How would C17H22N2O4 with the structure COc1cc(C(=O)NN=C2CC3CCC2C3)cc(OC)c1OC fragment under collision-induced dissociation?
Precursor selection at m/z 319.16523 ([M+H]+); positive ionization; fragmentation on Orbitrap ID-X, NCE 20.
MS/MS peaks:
+++, >30%: 319.16507 [C17H23N2O4+]
++, 5-30%: 195.06514 [C10H11O4+], 194.08109 [C10H12NO3+], 169.08580 [C9H13O3+], 151.08643 [C8H11N2O+]
+, <5%: 212.09181 [C10H14NO4+], 154.06226 [C8H10O3+]
